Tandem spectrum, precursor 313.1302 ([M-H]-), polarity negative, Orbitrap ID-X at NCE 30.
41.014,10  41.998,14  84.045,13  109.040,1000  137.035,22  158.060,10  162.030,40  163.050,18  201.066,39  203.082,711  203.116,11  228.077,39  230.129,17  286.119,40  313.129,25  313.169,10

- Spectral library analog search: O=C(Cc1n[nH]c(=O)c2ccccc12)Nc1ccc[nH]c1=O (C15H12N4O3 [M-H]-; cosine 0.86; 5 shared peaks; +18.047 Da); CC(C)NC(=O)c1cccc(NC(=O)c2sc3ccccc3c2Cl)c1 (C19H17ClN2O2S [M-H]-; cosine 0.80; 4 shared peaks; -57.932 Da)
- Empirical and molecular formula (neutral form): C16H18N4O3
- Name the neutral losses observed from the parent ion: CHN (hydrogen cyanide) to 286.119
- Structure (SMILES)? O=C(c1cncc(O)c1)N1CCCCC1c1noc(C2CC2)n1
